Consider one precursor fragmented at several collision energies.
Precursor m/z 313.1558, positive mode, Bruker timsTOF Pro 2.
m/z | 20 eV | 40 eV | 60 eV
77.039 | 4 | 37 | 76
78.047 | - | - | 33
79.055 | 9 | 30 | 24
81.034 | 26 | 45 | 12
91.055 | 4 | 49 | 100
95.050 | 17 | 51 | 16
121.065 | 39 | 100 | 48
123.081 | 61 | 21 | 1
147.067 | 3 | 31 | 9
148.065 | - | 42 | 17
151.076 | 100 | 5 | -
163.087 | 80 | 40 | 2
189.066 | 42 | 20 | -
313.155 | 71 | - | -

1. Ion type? [M+H]+
2. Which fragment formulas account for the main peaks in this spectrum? 189.066 C10H9N2O2+, 163.087 C9H11N2O+, 148.065 C8H8N2O+, 147.067 C9H9NO+, 123.081 C8H11O+, 121.065 C8H9O+, 95.050 C6H7O+, 91.055 C7H7+
3. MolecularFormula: C18H20N2O3
4. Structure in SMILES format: COc1cccc(Cc2noc(C34CC3COC43CCC3)n2)c1
